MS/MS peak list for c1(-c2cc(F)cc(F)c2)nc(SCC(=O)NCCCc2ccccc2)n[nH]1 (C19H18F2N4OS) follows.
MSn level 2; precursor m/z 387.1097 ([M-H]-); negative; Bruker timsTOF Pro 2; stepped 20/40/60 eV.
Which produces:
180.0378 | 7 C8H4F2N3-
182.9961 | 17
211.0026 | 15
212.0097 | 8 C8H4F2N3S-
224.0100 | 17 C9H4F2N3S-
252.0059 | 29 C10H4F2N3OS-
313.1283 | 13
387.1105 | 100 C19H17F2N4OS-
CCS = 189.0
